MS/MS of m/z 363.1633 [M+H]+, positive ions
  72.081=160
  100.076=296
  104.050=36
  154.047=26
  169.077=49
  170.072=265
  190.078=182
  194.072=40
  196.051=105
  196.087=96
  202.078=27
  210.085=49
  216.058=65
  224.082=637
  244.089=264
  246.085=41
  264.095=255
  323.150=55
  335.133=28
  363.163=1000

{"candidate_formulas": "C15H21F3N4O3 (-1.5 ppm), C18H20F2N4O2 (+1.6 ppm), C10H28Cl2N8S (+7.1 ppm), C10H21F3N6O5 (+9.6 ppm), C16H22N6O2S (+9.7 ppm); 79 CHNOPSFCl formulas within 10 ppm", "formula": "C18H20F2N4O2", "fragments": "323.150 C18H19N4O2+, 264.095 C13H12F2N3O+, 224.082 C13H10N3O+, 210.085 C10H10F2N3+, 196.087 C12H10N3+, 190.078 C10H9FN3+, 100.076 C5H10NO+, 72.081 C4H10N+", "smiles": "O=C(Nc1cnn(-c2ccccc2)c1C(F)F)C1CN(C2CCOC2)C1", "name": "N-[5-(difluoromethyl)-1-phenyl-1H-pyrazol-4-yl]-1-(oxolan-3-yl)azetidine-3-carboxamide", "instrument": "Bruker timsTOF Pro 2", "collision_energy": "20/40/60 eV combined", "ccs": "193.9"}
